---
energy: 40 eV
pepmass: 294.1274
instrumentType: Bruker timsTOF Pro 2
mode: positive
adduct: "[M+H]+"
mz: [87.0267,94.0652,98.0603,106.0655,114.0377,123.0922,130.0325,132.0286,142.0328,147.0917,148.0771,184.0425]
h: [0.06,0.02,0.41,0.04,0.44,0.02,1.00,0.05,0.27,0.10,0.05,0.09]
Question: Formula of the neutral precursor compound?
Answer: C14H19N3O2S
Question: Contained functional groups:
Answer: amide; thiazole
Question: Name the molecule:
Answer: 3-(4,5-dimethyl-2-oxo-2,3-dihydro-1,3-thiazol-3-yl)-N-[2-(1H-pyrrol-1-yl)ethyl]propanamide
Question: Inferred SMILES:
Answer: Cc1sc(=O)n(CCC(=O)NCCn2cccc2)c1C
